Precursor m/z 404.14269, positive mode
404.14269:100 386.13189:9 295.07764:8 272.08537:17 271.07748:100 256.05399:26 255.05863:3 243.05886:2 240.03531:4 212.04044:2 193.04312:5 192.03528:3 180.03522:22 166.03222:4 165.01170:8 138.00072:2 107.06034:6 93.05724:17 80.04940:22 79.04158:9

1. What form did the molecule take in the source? [M+H]+
2. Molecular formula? C23H21N3O2S
3. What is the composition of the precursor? C23H22N3O2S+
4. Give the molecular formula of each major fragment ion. 386.13189 C23H20N3OS+, 272.08537 C14H14N3OS+, 256.05399 C13H10N3OS+, 180.03522 C8H8N2OS+, 107.06034 C6H7N2+, 93.05724 C6H7N+, 80.04940 C5H6N+, 79.04158 C5H5N+
5. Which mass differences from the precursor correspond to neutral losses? H2O (water) to 386.13189
6. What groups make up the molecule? amide; methoxy; benzene ring; pyridine; thiazole
7. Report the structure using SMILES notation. COc1ccc2nc(N(Cc3ccncc3)C(=O)CCc3ccccc3)sc2c1
8. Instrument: Orbitrap ID-X, MSn scans merged into one pseudo-MS2
9. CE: NCE 20/30/40/45/60 merged
